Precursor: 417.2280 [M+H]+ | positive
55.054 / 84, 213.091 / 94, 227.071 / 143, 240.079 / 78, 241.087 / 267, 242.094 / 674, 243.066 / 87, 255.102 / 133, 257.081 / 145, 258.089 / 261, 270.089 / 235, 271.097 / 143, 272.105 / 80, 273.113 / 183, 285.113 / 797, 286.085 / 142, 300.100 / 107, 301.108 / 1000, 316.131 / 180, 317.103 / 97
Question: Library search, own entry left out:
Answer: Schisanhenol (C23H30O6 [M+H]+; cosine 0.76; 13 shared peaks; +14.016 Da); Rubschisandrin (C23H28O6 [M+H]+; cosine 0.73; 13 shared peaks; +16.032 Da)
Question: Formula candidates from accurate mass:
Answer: C19H35F3O4S (-0.2 ppm), C24H32O6 (+2.0 ppm), C10H26F6N10O (+2.9 ppm), C18H33FN6S2 (+3.6 ppm); 48 CHNOPSFCl formulas within 5 ppm
Question: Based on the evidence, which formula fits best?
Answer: C24H32O6
Question: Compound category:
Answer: Hydrolyzable tannins
Question: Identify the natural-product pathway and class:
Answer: Shikimates and Phenylpropanoids; Lignans; Dibenzocyclooctadienes lignans
Question: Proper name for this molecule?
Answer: schisandrin A
Question: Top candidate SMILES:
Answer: COc1cc2c(c(OC)c1OC)-c1c(cc(OC)c(OC)c1OC)CC(C)C(C)C2
Question: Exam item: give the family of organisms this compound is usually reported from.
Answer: Schisandraceae
Question: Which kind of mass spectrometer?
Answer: Orbitrap ID-X
Question: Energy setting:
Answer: 60% (normalized)
